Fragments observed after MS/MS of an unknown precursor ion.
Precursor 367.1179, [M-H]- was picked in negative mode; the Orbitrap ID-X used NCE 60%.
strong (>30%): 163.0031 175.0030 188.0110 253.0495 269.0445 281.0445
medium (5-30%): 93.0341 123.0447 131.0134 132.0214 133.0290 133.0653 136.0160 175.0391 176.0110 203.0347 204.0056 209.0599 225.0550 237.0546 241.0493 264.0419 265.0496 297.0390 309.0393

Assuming [M-H]-, subtracting the adduct gives 367.1179 + 1.0073 = 368.1252 Da for the neutral.
There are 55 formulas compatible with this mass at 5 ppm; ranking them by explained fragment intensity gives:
C21H20O6 -2.2 ppm, 100%
C19H22F2O3S -1.6 ppm, 99%
C13H23F2N4O2PS +1.2 ppm, 97%
Looks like C21H20O6 is the answer: fragments fit, -2.2 ppm, RDBE 12.
Fragment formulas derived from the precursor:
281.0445 C16H9O5-, loss of C5H10O
253.0495 C15H9O4-, loss of C6H10O2
188.0110 C10H4O4-, loss of C11H15O2
175.0030 C9H3O4-, loss of C12H16O2
163.0031 C8H3O4-, loss of C13H16O2
Pathway/superclass/class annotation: Shikimates and Phenylpropanoids / Flavonoids
Documented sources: Epimedium wushanense, Epimedium diphyllum and 1 more
The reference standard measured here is Icaritin, C21H20O6, c1(O)c(-c2ccc(OC)cc2)oc2c(CC=C(C)C)c(O)cc(O)c2c1=O.
